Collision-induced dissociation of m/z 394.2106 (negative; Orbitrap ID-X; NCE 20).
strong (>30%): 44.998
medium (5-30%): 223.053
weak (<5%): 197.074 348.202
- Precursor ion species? [M+HCOO]-
- What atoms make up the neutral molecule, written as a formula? C17H27N5O3
